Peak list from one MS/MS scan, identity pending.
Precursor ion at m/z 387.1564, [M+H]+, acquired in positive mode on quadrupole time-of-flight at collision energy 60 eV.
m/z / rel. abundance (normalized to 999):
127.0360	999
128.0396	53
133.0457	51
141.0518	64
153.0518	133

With [M+H]+ as the ion type, we get M = 387.1564 - 1.0073 = 386.1491.
Mass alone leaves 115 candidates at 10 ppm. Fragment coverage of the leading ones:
C13H19F5N6O2 +0.4 ppm, 100%
C17H23FN2O7 +0.5 ppm, 100%
C18H24F2N2O3S +4.0 ppm, 100%
Although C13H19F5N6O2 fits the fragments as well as C18H24F2N2O3S does, the formula is C18H24F2N2O3S (+4.0 ppm, RDBE 7).
Identify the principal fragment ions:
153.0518 C9H7F2+, loss of C9H18N2O3S
141.0518 C8H7F2+, loss of C10H18N2O3S
127.0360 C7H5F2+, loss of C11H20N2O3S
Solution: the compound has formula C18H24F2N2O3S and SMILES CC1CS(=O)(=O)CC1NC(=O)N1CCC(Cc2c(F)cccc2F)CC1.
